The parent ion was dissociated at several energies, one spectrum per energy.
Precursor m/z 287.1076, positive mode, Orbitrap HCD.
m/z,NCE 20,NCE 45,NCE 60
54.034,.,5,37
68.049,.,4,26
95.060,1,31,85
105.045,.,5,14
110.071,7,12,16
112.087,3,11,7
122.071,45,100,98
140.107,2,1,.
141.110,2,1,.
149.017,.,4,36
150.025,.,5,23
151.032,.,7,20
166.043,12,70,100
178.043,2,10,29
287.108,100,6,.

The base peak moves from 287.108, C13H15N6S+, at the lowest energy to 166.043, C7H8N3S+, at the highest.
Precursor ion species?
[M+H]+
Peak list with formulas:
178.043 C8H8N3S+, 166.043 C7H8N3S+, 151.032 C7H7N2S+, 150.025 C7H6N2S+, 149.017 C7H5N2S+, 122.071 C6H8N3+, 112.087 C5H10N3+, 110.071 C5H8N3+
Empirical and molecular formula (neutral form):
C13H14N6S
Propose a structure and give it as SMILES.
Cc1csc2ncnc(N3Cc4c(N)nn(C)c4C3)c12
